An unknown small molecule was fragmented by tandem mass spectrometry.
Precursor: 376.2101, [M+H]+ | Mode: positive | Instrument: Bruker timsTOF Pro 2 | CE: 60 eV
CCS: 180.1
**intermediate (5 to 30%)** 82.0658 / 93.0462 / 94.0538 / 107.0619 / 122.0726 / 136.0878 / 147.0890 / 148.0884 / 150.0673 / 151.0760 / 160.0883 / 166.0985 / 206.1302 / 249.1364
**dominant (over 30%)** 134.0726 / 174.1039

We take [M+H]+, so the intact neutral weighs 376.2101 - 1.0073 = 375.2028 Da.
We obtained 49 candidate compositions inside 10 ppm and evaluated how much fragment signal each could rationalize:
C17H25N7O3 +2.5 ppm, 100%
C15H27F2N7S +3.1 ppm, 97%
C17H25F4N5 -4.8 ppm, 94%
C22H25N5O -8.2 ppm, 95%
Record: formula C17H25N7O3; mass accuracy +2.5 ppm; RDBE 9; chosen by fragment support.
MS2 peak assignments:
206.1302 C11H16N3O+, loss of C6H10N4O2
174.1039 C10H12N3+, loss of C7H14N4O3
160.0883 C9H10N3+, loss of C8H16N4O3
150.0673 C7H8N3O+, loss of C10H18N4O2
136.0878 C7H10N3+, loss of C10H16N4O3
134.0726 C7H8N3+, loss of C10H18N4O3
122.0726 C6H8N3+, loss of C11H18N4O3
94.0538 C5H6N2+, loss of C12H20N5O3
82.0658 C5H8N+, loss of C12H18N6O3
Interpreted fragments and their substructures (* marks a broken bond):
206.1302 *CC1CC(OC)CN1c1cc(C)ncn1
174.1039 *CC1CC(*)CN1c1cc(C)ncn1
160.0883 *C1CC(*)N(c2cc(C)ncn2)C1
122.0726 *CN(*)c1cc(C)ncn1
Taken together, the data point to COCCn1cc(C(=O)NCC2CC(OC)CN2c2cc(C)ncn2)nn1 (C17H25N7O3).
